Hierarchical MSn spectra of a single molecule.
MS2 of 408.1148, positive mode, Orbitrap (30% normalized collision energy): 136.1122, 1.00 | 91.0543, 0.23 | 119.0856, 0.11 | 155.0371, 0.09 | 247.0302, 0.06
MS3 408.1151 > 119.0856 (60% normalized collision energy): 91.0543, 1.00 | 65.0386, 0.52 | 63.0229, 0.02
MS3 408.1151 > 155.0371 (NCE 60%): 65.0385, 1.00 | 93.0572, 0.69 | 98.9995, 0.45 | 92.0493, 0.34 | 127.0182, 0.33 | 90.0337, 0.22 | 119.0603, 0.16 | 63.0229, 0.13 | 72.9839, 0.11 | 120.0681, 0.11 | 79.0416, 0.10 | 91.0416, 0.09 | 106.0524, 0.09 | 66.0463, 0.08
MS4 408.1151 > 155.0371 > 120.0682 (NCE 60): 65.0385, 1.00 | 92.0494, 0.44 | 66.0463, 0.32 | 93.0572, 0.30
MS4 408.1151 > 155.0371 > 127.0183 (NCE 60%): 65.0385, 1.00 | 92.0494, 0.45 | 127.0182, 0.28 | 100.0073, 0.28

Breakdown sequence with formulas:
C19H23ClN3O3S+ -(C10H12ClN3O3S)-> C9H11+
C19H23ClN3O3S+ -(C12H15NO3S)-> C7H8ClN2+ -(Cl)-> C7H8N2+
C19H23ClN3O3S+ -(C12H15NO3S)-> C7H8ClN2+ -(CH2N)-> C6H6ClN+
- PRECURSOR_TYPE: [M+H]+
- What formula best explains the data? C19H22ClN3O3S
- Proposed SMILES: O=C(NCCCc1ccccc1)Nc1ccc(Cl)c(N2CCCS2(=O)=O)c1
